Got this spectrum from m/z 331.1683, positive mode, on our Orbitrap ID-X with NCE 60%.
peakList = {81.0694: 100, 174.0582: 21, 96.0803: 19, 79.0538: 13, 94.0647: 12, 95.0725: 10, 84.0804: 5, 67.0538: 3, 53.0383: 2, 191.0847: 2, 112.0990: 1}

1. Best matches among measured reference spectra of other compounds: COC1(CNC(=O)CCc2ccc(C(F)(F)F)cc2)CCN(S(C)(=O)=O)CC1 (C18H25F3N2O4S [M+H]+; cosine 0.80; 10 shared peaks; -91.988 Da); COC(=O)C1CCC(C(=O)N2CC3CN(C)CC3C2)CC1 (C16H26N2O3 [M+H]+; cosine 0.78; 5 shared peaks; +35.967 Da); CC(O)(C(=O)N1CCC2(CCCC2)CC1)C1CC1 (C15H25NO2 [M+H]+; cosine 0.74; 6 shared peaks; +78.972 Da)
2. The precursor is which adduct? [M+H]+
3. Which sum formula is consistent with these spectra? C15H26N2O4S
4. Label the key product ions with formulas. 174.0582 C7H12NO2S+, 96.0803 C6H10N+, 81.0694 C6H9+
5. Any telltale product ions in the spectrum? 84.0804 = tetrahydropyridinium (piperidine type)
6. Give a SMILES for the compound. COC1(CNC(=O)C2CC=CCC2)CCN(S(C)(=O)=O)CC1
